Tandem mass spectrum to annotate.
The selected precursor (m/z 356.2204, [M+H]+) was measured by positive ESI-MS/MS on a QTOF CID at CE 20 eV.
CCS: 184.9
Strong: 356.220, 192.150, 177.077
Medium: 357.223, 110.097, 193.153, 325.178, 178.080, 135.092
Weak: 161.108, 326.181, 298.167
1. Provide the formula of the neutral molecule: C18H25N7O
2. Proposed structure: Cc1noc2ncnc(N(C)CC3CCCN(C)C3c3ccnn3C)c12
